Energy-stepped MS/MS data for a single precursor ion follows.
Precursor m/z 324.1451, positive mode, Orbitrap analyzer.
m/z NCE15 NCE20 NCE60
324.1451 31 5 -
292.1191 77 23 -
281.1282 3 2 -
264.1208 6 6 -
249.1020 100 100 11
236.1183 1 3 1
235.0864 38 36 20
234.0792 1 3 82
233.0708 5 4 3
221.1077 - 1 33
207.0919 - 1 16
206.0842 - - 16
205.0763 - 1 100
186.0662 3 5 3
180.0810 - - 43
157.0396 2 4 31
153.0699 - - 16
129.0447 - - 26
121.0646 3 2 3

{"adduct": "[M+H]+", "formula": "C17H17N5O2", "smiles": "COC(C(=O)Nc1cccc(-c2nnnn2C)c1)c1ccccc1"}
